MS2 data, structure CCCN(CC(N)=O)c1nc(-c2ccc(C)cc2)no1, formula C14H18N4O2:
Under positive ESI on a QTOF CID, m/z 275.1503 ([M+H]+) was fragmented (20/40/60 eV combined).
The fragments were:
72.082 ... 5 C4H10N+
91.055 ... 45 C7H7+
101.035 ... 24
115.087 ... 17 C5H11N2O+
131.061 ... 9 C8H7N2+
143.082 ... 38
159.056 ... 100 C9H7N2O+
230.130 ... 9 C13H16N3O+
